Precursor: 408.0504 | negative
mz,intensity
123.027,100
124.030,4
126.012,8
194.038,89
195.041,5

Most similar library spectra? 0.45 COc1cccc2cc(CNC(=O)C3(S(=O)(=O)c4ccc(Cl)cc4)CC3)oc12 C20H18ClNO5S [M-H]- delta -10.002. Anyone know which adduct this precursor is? [M-H]-. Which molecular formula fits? C19H20ClNO3S2. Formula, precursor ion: C19H19ClNO3S2-. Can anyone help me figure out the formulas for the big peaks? 123.027 C7H7S-. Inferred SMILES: c1(SCCNC(=O)C2(S(=O)(=O)c3ccc(Cl)cc3)CC2)ccc(C)cc1. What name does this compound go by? 1-(4-chlorobenzenesulfonyl)-N-{2-[(4-methylphenyl)sulfanyl]ethyl}cyclopropane-1-carboxamide. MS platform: Bruker timsTOF Pro 2. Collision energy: 40 eV. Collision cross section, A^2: 195.5.
